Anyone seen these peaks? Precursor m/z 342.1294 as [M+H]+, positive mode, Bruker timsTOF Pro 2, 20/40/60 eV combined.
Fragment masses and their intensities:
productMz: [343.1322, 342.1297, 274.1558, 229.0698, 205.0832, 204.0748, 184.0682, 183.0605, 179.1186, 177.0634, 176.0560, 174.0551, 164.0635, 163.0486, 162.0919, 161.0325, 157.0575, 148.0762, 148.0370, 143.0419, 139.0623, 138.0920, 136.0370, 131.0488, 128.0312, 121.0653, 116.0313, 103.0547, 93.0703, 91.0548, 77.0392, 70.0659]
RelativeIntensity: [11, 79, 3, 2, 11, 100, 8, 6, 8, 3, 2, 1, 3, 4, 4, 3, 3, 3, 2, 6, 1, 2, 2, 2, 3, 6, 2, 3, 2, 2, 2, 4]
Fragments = 204.0748 C8H9F3N3+, 184.0682 C8H8F2N3+, 143.0419 C6H5F2N2+
Formula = C13H14F3N7O
Rdbe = 9
Smiles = c1c(C)nc(N(C)Cc2nnc3n2CCNC3=O)nc1C(F)(F)F
